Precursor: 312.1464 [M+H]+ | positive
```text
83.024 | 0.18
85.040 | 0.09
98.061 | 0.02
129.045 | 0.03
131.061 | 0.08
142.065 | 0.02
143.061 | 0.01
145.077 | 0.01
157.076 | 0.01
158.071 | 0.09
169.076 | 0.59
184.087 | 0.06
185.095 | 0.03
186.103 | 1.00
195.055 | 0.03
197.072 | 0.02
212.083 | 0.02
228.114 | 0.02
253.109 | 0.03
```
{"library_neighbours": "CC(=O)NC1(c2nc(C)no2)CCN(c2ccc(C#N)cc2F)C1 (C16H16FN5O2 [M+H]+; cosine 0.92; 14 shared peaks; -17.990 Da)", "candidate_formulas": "C16H17N5O2 (+2.9 ppm), C15H22ClN3O2 (-3.0 ppm), C11H18ClN9 (+5.6 ppm), C13H27ClNO3P (-8.3 ppm), C11H15F2N9 (-8.8 ppm); 28 CHNOPSFCl formulas within 10 ppm", "formula": "C16H17N5O2", "fragments": "195.055 C12H7N2O+, 186.103 C11H12N3+, 184.087 C11H10N3+, 169.076 C11H9N2+, 131.061 C8H7N2+, 129.045 C8H5N2+, 85.040 C3H5N2O+, 83.024 C3H3N2O+", "smiles": "CC(=O)NC1(c2nc(C)no2)CCN(c2ccc(C#N)cc2)C1", "instrument": "Bruker timsTOF Pro 2", "collision_energy": "40 eV", "ccs": "177.6"}
